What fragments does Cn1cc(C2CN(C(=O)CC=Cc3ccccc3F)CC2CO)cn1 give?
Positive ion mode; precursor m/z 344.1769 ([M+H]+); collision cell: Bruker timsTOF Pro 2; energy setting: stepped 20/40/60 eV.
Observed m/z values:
strong, over 30% at m/z 344.1784 [C19H23FN3O2+].
medium, 5 to 30% at m/z 95.0615, 109.0458 [C7H6F+], 115.0550, 135.0615 [C9H8F+], 147.0927, 153.1031, 182.1298.
